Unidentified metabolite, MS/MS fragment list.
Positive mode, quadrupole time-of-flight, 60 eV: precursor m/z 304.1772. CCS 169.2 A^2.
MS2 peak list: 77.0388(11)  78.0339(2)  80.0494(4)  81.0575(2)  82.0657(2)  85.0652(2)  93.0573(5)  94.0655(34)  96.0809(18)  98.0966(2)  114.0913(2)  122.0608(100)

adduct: [M+H]+
formula: C15H21N5O2
groups: amide; alcohol; piperidine
smiles: OC1(Cn2ccnn2)CCCN(C(=O)c2[nH]c(C)cc2C)C1
name: 1-(3,5-dimethyl-1H-pyrrole-2-carbonyl)-3-[(1H-1,2,3-triazol-1-yl)methyl]piperidin-3-ol
